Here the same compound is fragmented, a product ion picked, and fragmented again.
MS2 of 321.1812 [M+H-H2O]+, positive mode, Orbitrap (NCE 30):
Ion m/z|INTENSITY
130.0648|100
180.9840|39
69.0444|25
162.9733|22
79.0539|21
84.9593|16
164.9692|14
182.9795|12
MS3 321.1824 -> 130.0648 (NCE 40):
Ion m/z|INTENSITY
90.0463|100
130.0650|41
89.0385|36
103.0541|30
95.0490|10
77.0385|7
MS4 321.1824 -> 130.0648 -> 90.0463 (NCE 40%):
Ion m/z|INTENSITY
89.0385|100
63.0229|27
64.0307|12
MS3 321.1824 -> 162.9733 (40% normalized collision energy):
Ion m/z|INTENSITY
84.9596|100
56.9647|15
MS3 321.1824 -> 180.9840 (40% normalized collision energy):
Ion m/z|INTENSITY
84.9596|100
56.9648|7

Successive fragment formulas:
C18H21N6+ -(C9H13N5)-> C9H8N+ -(C2H2N)-> C7H6+
Formula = C18H22N6O
Smiles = OC1CC(Cn2cccn2)CC1NCc1ccc(-n2ccnn2)cc1
